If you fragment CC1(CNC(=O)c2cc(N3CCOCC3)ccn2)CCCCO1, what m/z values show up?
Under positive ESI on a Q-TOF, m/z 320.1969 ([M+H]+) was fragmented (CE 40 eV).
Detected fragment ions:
163.0871:100 "C9H11N2O+",
208.1084:21 "C10H14N3O2+",
95.0857:7 "C7H11+",
190.0978:7 "C10H12N3O+",
191.0819:5 "C10H11N2O2+",
320.1961:4 "C17H26N3O3+",
113.0963:4 "C7H13O+",
302.1859:3 "C17H24N3O2+",
135.0873:3,
220.1080:3 "C11H14N3O2+",
181.0971:2,
67.0543:2 "C5H7+"
